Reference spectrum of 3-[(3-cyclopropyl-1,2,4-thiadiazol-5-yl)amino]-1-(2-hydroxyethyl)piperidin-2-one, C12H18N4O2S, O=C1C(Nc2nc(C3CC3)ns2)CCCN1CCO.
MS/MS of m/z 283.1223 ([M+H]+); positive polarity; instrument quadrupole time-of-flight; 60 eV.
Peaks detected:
68.0501 7
70.0659 18
78.0348 10
80.0502 8
95.0607 11
96.0811 9
100.0225 37
112.0765 100
114.0921 77
124.0762 26
127.0329 7
137.0715 7
CCS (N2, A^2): 164.5
